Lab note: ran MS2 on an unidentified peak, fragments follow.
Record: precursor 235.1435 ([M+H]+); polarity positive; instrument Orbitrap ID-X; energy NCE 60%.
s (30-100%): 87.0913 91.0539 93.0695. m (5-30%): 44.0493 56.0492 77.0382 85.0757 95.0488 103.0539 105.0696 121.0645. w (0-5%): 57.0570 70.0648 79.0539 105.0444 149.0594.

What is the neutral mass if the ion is [M+H]+? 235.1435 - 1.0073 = 234.1362 Da.
Against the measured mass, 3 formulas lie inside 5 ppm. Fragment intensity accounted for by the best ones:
C8H19ClN6 +1.1 ppm, 31%
C13H18N2O2 -2.6 ppm, 100%
C6H15FN8O +4.0 ppm, 94%
Result: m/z 149.0594 explained (C9H9O2+, C13H18N2O2); not explained (C6H15FN8O).
C13H18N2O2 (-2.6 ppm, RDBE 6) gives the best fit to the product ions.
Peak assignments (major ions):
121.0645 C8H9O+, loss of C5H10N2O
105.0696 C8H9+, loss of C5H10N2O2
93.0695 C7H9+, loss of C6H10N2O2
91.0539 C7H7+, loss of C6H12N2O2; benzyl/tropylium
87.0913 C4H11N2+, loss of C9H8O2
85.0757 C4H9N2+, loss of C9H10O2
77.0382 C6H5+, loss of C7H14N2O2; phenyl
56.0492 C3H6N+, loss of C10H13NO2
44.0493 C2H6N+, loss of C11H13NO2
Pieces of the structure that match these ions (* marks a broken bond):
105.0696 *C(*)c1cccc(C)c1
93.0695 *c1cccc(C)c1
91.0539 *c1cccc(C)c1
87.0913 *N1CCNCC1
Identified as 2-(Piperazin-1-yl)-2-(m-tolyl)acetic acid (C13H18N2O2); SMILES: Cc1cccc(C(C(=O)O)N2CCNCC2)c1
